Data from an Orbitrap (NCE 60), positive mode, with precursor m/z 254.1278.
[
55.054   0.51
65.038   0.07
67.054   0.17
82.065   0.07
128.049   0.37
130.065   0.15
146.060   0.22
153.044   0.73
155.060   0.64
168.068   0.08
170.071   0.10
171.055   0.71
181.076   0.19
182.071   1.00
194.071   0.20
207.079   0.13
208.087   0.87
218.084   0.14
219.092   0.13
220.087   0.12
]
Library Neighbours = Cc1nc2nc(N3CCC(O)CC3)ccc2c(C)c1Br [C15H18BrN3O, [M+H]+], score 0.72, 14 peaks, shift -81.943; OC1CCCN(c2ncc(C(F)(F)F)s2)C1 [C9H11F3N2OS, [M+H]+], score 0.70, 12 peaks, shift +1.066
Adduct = [M+H]+
Neutral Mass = 253.1215
Formula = C15H15N3O
Smiles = c1(N2CCC(O)CC2)nc2ccccc2cc1C#N
